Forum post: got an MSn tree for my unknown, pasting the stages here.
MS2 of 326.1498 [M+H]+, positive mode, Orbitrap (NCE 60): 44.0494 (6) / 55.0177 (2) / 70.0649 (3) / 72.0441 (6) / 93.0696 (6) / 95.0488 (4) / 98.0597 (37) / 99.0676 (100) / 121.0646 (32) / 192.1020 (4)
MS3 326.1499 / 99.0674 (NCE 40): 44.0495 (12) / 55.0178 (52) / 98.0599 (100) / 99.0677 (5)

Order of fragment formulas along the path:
C18H20N3O3+, minus C13H11N2O2 gives C5H9NO+
Formula	C18H19N3O3
Smiles	CC(Oc1ccccc1)C(=O)NCCn1cc(-c2ccoc2)cn1
